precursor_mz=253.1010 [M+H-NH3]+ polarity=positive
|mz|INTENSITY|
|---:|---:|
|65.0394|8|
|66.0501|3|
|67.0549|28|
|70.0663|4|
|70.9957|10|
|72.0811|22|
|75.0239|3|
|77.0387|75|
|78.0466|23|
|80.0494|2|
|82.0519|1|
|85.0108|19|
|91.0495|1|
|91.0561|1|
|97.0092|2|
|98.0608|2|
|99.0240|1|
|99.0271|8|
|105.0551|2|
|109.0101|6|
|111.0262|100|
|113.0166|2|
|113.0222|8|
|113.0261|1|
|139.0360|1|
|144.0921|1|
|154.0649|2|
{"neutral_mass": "269.1198", "formula": "C12H19N3O2S", "fragments": "111.0262 C6H7S+, 72.0811 C4H10N+, 67.0549 C5H7+", "smiles": "CC(C)(CNC(=O)NCCc1cccs1)C(N)=O", "instrument": "Bruker timsTOF Pro 2", "collision_energy": "60 eV", "ccs": "152.1"}
